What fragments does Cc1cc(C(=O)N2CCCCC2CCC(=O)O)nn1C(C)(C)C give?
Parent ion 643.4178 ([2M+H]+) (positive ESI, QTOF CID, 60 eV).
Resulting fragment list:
Ion at 109.040, int. 617; Ion at 140.108, int. 330; Ion at 146.061, int. 24; Ion at 158.118, int. 76; Ion at 165.105, int. 127; Ion at 230.131, int. 47; Ion at 248.140, int. 360; Ion at 266.151, int. 1000; Ion at 322.212, int. 143
CCS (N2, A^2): 247.4
